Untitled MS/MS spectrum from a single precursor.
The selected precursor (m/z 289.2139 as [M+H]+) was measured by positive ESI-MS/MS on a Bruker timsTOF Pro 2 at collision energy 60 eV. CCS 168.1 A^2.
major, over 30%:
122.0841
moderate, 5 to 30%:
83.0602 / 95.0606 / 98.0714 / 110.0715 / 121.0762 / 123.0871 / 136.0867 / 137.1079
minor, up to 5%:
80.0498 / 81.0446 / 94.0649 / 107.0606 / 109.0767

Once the [M+H]+ adduct is accounted for, M = 289.2139 - 1.0073 = 288.2066 Da.
10 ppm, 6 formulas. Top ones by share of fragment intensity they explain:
C15H24N6 +1.3 ppm, 91%
C12H25FN6O -2.7 ppm, 84%
C14H29ClN4 -5.0 ppm, 5%
C14H28N2O4 +6.0 ppm, 2%
Final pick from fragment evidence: C15H24N6, at +1.3 ppm, RDBE 7.
Assign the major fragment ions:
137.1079 C8H13N2+, loss of C7H12N4
136.0867 C7H10N3+, loss of C8H15N3
122.0841 C7H10N2+, loss of C8H15N4
121.0762 C7H9N2+, loss of C8H16N4
110.0715 C5H8N3+, loss of C10H17N3
107.0606 C6H7N2+, loss of C9H18N4
98.0714 C4H8N3+, loss of C11H17N3
95.0606 C5H7N2+, loss of C10H18N4
83.0602 C4H7N2+, loss of C11H18N4
Correct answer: Cc1nc2n(n1)CC(NCc1c[nH]nc1C(C)(C)C)CC2 with formula C15H24N6
